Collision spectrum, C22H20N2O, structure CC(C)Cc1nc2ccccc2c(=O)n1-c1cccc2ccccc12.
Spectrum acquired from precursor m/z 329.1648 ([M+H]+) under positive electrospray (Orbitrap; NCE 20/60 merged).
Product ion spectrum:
"m/z","intensidad"
"57.0698","3"
"120.0442","4"
"141.0697","2"
"154.0649","18"
"155.0600","2"
"167.0729","4"
"168.0807","15"
"210.1277","20"
"271.0866","7"
"285.1023","4"
"287.1179","5"
"329.1647","100"
